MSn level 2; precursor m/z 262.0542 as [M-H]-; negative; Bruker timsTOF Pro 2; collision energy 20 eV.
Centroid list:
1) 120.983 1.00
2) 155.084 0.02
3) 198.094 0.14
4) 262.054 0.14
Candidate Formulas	C11H15F2NS2 (+0.3 ppm), C13H13NO3S (-0.5 ppm), C5H12ClF2N5O3 (+6.9 ppm); 26 CHNOPSFCl formulas within 10 ppm
Formula	C13H13NO3S
Smiles	NC(=O)CS(=O)(=O)Cc1cccc2ccccc12
